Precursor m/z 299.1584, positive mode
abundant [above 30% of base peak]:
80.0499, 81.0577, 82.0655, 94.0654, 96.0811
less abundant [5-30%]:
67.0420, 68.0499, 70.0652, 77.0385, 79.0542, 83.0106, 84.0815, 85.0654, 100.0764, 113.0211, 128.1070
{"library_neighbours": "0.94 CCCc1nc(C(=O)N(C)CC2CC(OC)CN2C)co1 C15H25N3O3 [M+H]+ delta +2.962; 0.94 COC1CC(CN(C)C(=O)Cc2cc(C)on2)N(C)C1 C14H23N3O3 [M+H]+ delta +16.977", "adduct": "[M+H]+", "neutral_mass": "298.1504", "formula": "C12H21F3N2O3", "fragments": "96.0811 C6H10N+; 94.0654 C6H8N+; 82.0655 C5H8N+", "groups": "amide, methoxy, tertiary amine, pyrrolidine, trifluoromethyl", "smiles": "C1(OC)CC(CN(C)C(=O)COCC(F)(F)F)N(C)C1", "name": "N-{[(2S,4S)-4-methoxy-1-methylpyrrolidin-2-yl]methyl}-N-methyl-2-(2,2,2-trifluoroethoxy)acetamide", "instrument": "Bruker timsTOF Pro 2", "collision_energy": "60 eV", "ccs": "159.9"}
